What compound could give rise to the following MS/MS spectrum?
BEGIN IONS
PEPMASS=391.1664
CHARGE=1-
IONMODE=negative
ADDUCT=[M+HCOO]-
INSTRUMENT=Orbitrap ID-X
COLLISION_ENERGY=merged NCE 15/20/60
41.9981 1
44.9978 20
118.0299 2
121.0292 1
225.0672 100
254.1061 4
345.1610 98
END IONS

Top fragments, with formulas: 345.1610 C22H21N2O2-; 254.1061 C15H14N2O2-; 225.0672 C13H9N2O2-. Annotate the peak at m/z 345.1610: C22H21N2O2-. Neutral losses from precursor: CH2O2 (formic acid from the adduct) to 345.1610. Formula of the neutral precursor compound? C22H22N2O2. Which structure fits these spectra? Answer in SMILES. O=C(NC(Cc1ccccc1)c1ccc(OCC)cc1)c1ccncc1.
